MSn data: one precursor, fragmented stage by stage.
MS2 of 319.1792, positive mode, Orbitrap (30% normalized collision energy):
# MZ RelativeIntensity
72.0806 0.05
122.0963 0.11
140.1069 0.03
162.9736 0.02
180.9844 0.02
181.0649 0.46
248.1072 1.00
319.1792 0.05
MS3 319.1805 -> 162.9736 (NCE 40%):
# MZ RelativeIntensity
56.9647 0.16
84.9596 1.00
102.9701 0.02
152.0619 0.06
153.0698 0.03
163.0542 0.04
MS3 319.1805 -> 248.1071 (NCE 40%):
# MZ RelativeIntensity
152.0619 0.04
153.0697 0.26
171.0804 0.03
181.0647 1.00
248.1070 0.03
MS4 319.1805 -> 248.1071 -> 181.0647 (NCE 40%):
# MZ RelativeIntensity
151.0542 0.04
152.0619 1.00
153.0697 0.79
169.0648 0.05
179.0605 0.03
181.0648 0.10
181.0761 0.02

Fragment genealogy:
C21H23N2O+ -(C4H9N)-> C17H14NO+ -(C4H5N)-> C13H9O+
Adduct	[M+H]+
Formula	C21H22N2O
Smiles	O=C(NCC#CCN1CCCC1)c1ccc(-c2ccccc2)cc1
